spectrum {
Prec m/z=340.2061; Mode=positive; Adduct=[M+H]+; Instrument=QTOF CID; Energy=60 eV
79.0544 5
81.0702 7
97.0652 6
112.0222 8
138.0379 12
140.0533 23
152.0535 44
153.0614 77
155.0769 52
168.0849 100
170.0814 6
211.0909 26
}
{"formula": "C17H29N3O2S", "groups": "urea; thiazole", "smiles": "CN(CC1CCCCO1)C(=O)NCCc1nc(C(C)(C)C)cs1"}
